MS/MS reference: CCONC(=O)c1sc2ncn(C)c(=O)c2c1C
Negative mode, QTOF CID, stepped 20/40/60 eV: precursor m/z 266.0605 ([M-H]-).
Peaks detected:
# m/z,rel_int,ion
70.9970,143,
70.9996,28,C2HNO2-
92.0504,38,
94.9970,181,
107.9918,104,
117.0447,23,
119.0617,433,
132.0529,28,
132.0584,158,
162.9966,117,C7H3N2OS-
167.0299,25,C7H7N2OS-
179.0292,874,C8H7N2OS-
192.0207,37,
192.0247,97,C8H6N3OS-
221.0251,76,
222.0331,82,C9H8N3O2S-
237.0208,224,C9H7N3O3S-
266.0606,1000,C11H12N3O3S-
Ion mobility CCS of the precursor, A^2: 162.9
